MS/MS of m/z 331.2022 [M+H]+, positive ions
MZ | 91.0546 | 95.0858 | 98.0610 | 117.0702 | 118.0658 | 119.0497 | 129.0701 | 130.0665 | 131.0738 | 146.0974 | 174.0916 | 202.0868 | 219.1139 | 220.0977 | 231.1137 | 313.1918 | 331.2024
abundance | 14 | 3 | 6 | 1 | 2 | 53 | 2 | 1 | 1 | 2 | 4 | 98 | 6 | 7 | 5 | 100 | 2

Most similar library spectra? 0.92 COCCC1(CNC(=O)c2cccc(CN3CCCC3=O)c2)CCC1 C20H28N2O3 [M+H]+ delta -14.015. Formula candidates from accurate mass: C19H26N2O3 (+1.8 ppm), C17H28F2N2S (+2.4 ppm), C19H26F4 (-6.5 ppm); 26 CHNOPSFCl formulas within 10 ppm. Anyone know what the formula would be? C19H26N2O3. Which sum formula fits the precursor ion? C19H27N2O3+. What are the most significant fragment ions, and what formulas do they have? 313.1918 C19H25N2O2+, 202.0868 C12H12NO2+, 119.0497 C8H7O+, 98.0610 C5H8NO+, 91.0546 C7H7+. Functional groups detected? amide; lactam; alcohol; benzene ring. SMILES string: CC1(O)CCCN(C(=O)c2cccc(CN3CCCC3=O)c2)CC1. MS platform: Bruker timsTOF Pro 2. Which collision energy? 20/40/60 eV combined. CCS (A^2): 176.7.
